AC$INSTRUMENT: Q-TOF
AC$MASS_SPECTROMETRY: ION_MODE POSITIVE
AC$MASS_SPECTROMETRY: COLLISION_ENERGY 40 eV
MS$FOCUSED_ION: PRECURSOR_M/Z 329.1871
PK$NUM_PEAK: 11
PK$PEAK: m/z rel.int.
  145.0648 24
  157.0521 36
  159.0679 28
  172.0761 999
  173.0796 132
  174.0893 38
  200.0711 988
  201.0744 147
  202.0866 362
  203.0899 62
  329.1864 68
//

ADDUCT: [M+H]+
CANDIDATE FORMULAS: C12H24N8OS (+1.4 ppm), C11H26ClFN6O2 (+2.6 ppm), C19H24N2O3 (+3.4 ppm), C14H25ClN6O (+6.1 ppm), C13H25N6O2P (+6.6 ppm); 37 CHNOPSFCl formulas within 10 ppm
FORMULA: C19H24N2O3
SMILES: CCN(CC1CCOC1)C(=O)c1cc2ccc(OC)cc2nc1C
NAME: N-ethyl-7-methoxy-2-methyl-N-[(oxolan-3-yl)methyl]quinoline-3-carboxamide
